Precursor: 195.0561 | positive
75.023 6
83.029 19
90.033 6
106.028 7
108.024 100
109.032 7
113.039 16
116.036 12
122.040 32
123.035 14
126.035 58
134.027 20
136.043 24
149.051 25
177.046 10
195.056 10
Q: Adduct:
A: [M+H]+
Q: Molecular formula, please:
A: C9H7FN2O2
Q: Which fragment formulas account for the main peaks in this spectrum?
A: 177.046 C9H6FN2O+; 149.051 C8H6FN2+; 136.043 C7H5FN2+; 134.027 C7H3FN2+; 116.036 C7H4N2+
Q: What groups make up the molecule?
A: carboxylic acid, benzene ring, pyrazole, aryl fluoride
Q: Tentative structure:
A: Cn1ncc2ccc(F)c(C(=O)O)c21
Q: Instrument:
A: Orbitrap ID-X
Q: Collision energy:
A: NCE 60%
